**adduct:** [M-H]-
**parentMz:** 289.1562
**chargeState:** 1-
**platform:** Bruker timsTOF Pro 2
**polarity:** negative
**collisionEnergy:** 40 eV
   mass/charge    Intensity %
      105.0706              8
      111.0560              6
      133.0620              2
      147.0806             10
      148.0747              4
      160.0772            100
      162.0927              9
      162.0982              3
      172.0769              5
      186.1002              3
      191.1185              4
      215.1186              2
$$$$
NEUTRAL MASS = 290.1630
PRECURSOR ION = C16H21N2O3-
FORMULA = C16H22N2O3
RDBE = 7
SMILES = Cc1cc(C)cc(C(=O)N2CCN(CCC(=O)O)CC2)c1
